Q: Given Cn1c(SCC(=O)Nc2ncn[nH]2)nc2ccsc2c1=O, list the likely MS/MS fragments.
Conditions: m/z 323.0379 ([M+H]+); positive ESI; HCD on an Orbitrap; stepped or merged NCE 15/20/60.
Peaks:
110.006: 4
138.001: 39
156.011: 30
211.000: 3
238.994: 100
